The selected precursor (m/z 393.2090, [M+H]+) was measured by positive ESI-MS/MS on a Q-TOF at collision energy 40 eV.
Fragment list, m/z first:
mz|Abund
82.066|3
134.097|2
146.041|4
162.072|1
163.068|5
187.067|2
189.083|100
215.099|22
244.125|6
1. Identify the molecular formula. C23H25FN4O
2. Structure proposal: Cc1cccc(C)c1NC(=O)CN1CCN(c2ccc3ccc(F)cc3n2)CC1
